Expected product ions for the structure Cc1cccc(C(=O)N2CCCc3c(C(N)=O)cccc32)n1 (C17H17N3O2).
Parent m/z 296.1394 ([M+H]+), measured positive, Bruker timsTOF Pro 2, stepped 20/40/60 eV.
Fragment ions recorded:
65.0387 [8] 92.0497 [100] 120.0449 [20] 132.0811 [4] 138.0555 [31] 160.0757 [3] 278.1293 [8] 279.1133 [24] 296.1398 [30]
Collision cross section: 170.5
